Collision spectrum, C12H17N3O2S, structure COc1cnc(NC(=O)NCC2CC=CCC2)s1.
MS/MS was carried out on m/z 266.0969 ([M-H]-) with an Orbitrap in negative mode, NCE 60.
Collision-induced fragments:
41.0141=6% CHN2-
57.9752=55%
69.0090=3% C2HN2O-
80.0011=27%
84.9861=20% C2HN2S-
112.9811=6% C3HN2OS-
113.9889=100% C3H2N2OS-
